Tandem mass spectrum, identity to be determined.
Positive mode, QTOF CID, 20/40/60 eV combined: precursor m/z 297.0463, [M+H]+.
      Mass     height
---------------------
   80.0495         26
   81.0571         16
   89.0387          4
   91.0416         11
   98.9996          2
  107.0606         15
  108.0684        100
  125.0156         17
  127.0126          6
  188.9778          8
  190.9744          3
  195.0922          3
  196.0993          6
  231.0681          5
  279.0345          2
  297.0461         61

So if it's [M+H]+, the molecule itself is 297.0463 - 1.0073 = 296.0390 Da.
formula_candidates=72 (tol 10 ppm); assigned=C13H13ClN2O2S; error=+1.3 ppm; rdbe=8
Consistent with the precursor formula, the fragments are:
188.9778 C7H6ClO2S+, loss of C6H8N2
125.0156 C7H6Cl+, loss of C6H8N2O2S; chlorobenzyl
108.0684 C6H8N2+, loss of C7H6ClO2S
107.0606 C6H7N2+, loss of C7H7ClO2S
91.0416 C6H5N+, loss of C7H9ClNO2S
89.0387 C7H5+, loss of C6H9ClN2O2S
80.0495 C5H6N+, loss of C8H8ClNO2S
Which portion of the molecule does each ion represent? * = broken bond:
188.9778 *S(=O)(=O)c1ccc(Cl)c(C)c1
125.0156 *c1ccc(Cl)c(C)c1
108.0684 *Nc1ncccc1C
107.0606 *Nc1ncccc1C
Conclusion: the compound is Cc1cc(S(=O)(=O)Nc2ncccc2C)ccc1Cl, formula C13H13ClN2O2S.
